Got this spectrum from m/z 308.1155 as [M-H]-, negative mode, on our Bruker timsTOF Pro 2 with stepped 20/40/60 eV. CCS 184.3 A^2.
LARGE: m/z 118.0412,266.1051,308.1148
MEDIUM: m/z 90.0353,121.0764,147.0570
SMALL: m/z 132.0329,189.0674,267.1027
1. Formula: C16H15N5O2
2. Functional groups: amide, benzene ring, pyrazole
3. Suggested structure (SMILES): CC(=O)Nc1ccc(C)cc1NC(=O)c1cnn2ncccc12
